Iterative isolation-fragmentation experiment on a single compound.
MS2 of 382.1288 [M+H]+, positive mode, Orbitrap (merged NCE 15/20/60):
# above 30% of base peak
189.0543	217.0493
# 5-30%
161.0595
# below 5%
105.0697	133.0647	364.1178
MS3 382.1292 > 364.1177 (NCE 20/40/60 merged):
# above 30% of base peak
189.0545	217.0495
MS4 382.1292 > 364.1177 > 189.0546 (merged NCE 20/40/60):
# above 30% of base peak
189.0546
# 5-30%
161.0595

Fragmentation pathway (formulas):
C21H20NO6+ -(H2O)-> C21H18NO5+ -(C10H9NO2)-> C11H9O3+
FORMULA	C21H19NO6
NAME	EiM07-28439
SMILES	Cc1c(CC(=O)NC(Cc2ccccc2)C(=O)O)c(=O)oc2cc(O)ccc12
